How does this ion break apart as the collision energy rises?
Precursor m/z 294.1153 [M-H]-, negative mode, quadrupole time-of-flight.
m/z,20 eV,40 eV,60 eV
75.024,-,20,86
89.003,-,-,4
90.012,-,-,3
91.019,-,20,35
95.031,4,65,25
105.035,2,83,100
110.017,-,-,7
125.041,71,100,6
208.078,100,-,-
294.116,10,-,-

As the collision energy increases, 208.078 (C11H11FNO2-) gives way to 105.035 (C7H5O-) as the dominant ion.
What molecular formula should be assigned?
C15H18FNO4
SMILES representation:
COc1cccc(C(=O)N(CC(C)C(=O)O)C2CC2)c1F
